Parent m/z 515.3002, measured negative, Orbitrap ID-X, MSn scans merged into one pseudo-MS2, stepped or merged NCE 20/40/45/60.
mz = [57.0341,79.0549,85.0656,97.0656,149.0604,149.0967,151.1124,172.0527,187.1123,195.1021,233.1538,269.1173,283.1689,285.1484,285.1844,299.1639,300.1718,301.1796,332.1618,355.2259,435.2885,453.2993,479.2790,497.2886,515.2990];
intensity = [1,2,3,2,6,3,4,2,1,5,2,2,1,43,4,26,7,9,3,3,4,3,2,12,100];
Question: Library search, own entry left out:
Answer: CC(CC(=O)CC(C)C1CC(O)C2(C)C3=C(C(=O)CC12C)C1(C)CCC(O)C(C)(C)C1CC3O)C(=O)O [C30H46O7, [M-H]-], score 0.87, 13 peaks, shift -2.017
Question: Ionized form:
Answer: [M-H]-
Question: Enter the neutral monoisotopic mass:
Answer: 516.3087
Question: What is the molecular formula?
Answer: C30H44O7
Question: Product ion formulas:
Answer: 497.2886 C30H41O6-; 301.1796 C19H25O3-; 300.1718 C19H24O3-; 299.1639 C19H23O3-; 285.1484 C18H21O3-
Question: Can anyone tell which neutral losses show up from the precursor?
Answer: H2O (water) to 497.2886
Question: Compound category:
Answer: Lipids and lipid-like molecules > Prenol lipids > Triterpenoids
Question: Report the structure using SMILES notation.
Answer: CC(CC(=O)CC(C)C1CC(O)C2(C)C3=C(C(=O)CC12C)C1(C)CCC(=O)C(C)(C)C1CC3O)C(=O)O
Question: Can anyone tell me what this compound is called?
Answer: Ganoderic acid A
